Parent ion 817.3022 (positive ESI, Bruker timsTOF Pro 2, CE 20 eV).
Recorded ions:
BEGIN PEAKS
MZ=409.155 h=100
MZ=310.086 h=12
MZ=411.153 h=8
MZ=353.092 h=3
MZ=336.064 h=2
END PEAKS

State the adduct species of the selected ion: [2M+H]+. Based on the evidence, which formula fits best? C18H24N4O5S. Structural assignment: COc1cc(OC)cc(-c2nnc(SC(C)C(=O)NC(=O)NC(C)(C)C)o2)c1.
